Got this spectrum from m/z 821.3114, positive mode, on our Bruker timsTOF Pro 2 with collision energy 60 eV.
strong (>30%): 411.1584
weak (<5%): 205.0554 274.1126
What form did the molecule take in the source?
[2M+H]+
From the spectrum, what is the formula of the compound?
C22H23ClN4O2
Label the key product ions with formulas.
411.1584 C22H24ClN4O2+
Which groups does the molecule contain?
amide; benzene ring; pyridine; pyrazole; aryl chloride
Which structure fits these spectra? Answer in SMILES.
Cn1c(C(=O)N2Cc3cnn(-c4ccccc4Cl)c3CC(C)(C)C2)cccc1=O
